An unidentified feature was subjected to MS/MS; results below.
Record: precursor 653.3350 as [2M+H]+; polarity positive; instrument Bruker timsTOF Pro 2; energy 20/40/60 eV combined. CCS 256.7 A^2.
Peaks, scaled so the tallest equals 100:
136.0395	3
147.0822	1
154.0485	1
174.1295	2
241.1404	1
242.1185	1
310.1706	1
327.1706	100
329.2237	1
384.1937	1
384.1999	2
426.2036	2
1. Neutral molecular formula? C19H22N2O3
2. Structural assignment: C1COC(c2ccc(CC)cc2)CN1C(=O)c1ccn(C)c(=O)c1
